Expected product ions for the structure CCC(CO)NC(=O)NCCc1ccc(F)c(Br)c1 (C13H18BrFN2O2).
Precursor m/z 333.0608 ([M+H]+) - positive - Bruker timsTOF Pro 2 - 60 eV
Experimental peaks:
Ion m/z = 72.0820,74.0152,90.0926,96.0382,102.0443,121.0451,122.0532,200.9720
rel. int. = 4.2,5.7,13.6,15.9,2.1,14.8,100.0,5.4
assignment = C4H10N+,C6H2+,C4H12NO+,C6H5F+,C3H6N2O2+,C8H6F+,C8H7F+,C8H7BrF+
